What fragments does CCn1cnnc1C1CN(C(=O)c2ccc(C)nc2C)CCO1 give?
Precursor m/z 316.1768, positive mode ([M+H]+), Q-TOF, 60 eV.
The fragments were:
S 30-100%: 77.0390 [C6H5+],79.0546,106.0656 [C7H8N+]. M 5-30%: 134.0604 [C8H8NO+].
